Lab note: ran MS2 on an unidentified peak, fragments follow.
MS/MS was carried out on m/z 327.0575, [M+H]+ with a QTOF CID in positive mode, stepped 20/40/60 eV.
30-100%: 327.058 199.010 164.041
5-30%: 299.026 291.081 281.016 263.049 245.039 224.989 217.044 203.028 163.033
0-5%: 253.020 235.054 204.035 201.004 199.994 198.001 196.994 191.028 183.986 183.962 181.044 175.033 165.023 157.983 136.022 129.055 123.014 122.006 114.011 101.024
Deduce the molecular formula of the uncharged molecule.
C14H15ClN2O3S
Functional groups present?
ester; amide; benzene ring; thiazole; aryl chloride
Deduced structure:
CCOC(=O)CCC(=O)Nc1cc2sc(C)nc2cc1Cl
Structure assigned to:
ethyl 3-[(5-chloro-2-methyl-1,3-benzothiazol-6-yl)carbamoyl]propanoate
